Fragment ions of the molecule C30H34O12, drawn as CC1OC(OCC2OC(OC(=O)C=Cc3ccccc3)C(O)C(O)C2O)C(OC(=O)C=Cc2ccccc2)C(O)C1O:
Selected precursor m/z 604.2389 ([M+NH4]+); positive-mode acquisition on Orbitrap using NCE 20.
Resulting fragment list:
mz[131.049]=0.35;mz[259.096]=0.96;mz[277.107]=1.00
